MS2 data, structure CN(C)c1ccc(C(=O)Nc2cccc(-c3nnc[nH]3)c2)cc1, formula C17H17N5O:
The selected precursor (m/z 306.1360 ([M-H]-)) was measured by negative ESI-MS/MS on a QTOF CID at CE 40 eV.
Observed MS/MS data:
strong, > 30 % at m/z 185.047; 290.106.
medium, 5–30 % at m/z 142.041; 158.059; 262.100; 264.114; 306.138.
weak, ≤ 5 % at m/z 130.053; 157.040; 247.099; 248.085; 249.090; 278.133; 304.121.
